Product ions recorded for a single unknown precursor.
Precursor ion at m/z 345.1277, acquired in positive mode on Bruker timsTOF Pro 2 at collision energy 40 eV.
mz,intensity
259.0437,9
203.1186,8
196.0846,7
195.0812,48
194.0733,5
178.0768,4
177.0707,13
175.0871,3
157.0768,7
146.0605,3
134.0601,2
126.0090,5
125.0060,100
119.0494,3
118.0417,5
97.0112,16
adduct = [M+H]+
formula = C18H20N2O3S
smiles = NC1CCN(C(=O)c2ccccc2CS(=O)(=O)c2ccccc2)C1
